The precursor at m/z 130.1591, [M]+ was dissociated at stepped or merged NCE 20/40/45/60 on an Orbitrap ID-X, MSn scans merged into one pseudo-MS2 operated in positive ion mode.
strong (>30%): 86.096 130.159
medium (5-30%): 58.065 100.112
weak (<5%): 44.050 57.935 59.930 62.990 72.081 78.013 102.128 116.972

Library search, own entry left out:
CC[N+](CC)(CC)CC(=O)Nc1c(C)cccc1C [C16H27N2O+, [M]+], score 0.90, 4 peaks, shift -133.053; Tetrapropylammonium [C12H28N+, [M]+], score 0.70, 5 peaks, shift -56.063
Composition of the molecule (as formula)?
C8H20N+
What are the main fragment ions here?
100.112 C6H14N+; 86.096 C5H12N+
Which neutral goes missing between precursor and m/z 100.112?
C2H6
NP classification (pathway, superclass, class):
Fatty acids > Fatty acyls
Proposed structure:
CC[N+](CC)(CC)CC
Q: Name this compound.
Tetraethylammonium
Which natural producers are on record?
Allium sativum
